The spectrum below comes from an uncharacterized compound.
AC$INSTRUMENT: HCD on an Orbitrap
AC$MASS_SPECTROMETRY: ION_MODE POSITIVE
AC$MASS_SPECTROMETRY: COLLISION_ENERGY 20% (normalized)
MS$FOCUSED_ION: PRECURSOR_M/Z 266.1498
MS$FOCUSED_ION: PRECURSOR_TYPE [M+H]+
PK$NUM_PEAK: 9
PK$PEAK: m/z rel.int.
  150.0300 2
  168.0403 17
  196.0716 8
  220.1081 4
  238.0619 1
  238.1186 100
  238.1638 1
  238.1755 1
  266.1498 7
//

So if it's [M+H]+, the molecule itself is 266.1498 - 1.0073 = 265.1425 Da.
Got 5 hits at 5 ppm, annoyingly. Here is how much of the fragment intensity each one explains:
C11H21F2N3S +0.4 ppm, 94%
C13H19N3O3 -0.4 ppm, 99%
C8H20ClN7O +2.8 ppm, 5%
C7H20N7O2P +3.4 ppm, 3%
C10H20FN3O4 -4.8 ppm, 0%
The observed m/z 150.0300 matches C6H4N3O2+, which is contained in C13H19N3O3 and absent from C11H21F2N3S.
Of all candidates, C13H19N3O3 explains the product ions best (-0.4 ppm, RDBE 6).
Peak-by-peak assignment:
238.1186 C11H16N3O3+, loss of ethylene (C2H4)
220.1081 C11H14N3O2+, loss of ethanol (C2H6O)
196.0716 C8H10N3O3+, loss of C5H10
168.0403 C6H6N3O3+, loss of C7H14
Conclusion: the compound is CCOC(=O)c1[nH]nc(NC(=O)C(C)C2CC2)c1C, formula C13H19N3O3.
